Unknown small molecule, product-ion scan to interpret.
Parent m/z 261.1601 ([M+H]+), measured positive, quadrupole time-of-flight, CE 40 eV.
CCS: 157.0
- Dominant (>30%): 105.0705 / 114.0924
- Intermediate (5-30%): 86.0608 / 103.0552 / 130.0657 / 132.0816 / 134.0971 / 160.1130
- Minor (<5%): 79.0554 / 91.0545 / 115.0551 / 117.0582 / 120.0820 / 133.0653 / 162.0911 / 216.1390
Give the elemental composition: C15H20N2O2
Output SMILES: CCC(=O)N1CCCNC(=O)C1Cc1ccccc1
